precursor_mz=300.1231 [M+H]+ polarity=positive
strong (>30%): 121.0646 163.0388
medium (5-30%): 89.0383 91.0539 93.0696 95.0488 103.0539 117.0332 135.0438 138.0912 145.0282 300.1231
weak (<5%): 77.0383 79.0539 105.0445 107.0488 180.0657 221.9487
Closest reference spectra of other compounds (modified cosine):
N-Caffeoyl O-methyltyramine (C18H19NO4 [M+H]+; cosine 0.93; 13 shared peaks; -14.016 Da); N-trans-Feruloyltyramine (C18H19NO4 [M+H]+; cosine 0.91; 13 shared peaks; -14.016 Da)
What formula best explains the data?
C17H17NO4
Product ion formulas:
163.0388 C9H7O3+, 145.0282 C9H5O2+, 135.0438 C8H7O2+, 121.0646 C8H9O+, 117.0332 C8H5O+, 103.0539 C8H7+, 93.0696 C7H9+, 91.0539 C7H7+
Are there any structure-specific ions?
163.0388 = caffeoyl acylium; 107.0488 = hydroxybenzyl; 91.0539 = benzyl/tropylium
Compound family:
Phenylpropanoids and polyketides / Cinnamic acids and derivatives
Propose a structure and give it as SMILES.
O=C(C=Cc1ccc(O)c(O)c1)NCCc1ccc(O)cc1
Common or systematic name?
n-trans-caffeoyltyramine
Which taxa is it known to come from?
Lycium chinense, Limoniastrum guyonianum and 4 more
Instrument:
Orbitrap ID-X
Energy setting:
NCE 20/30/60 merged
